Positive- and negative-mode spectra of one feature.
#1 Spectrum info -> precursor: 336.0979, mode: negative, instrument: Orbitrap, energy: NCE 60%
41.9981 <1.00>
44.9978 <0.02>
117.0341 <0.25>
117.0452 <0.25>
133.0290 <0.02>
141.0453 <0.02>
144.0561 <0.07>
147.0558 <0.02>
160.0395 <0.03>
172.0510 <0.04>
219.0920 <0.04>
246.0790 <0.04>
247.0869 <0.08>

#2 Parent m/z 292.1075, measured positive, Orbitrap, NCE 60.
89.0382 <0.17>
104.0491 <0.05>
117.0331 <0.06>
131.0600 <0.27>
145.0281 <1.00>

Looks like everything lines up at 291.0997 from 336.0979 as [M+HCOO]-, 291.1002 from 292.1075 as [M+H]+ neutral.
Formula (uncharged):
C17H13N3O2
MS2 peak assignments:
from the [M+HCOO]- precursor, 172.0510 C9H6N3O-; 144.0561 C8H6N3-; 117.0452 C7H5N2-; 117.0341 C8H5O-; 41.9981 CNO-
Please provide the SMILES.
O=C(NCc1nc2ccccc2[nH]1)c1coc2ccccc12
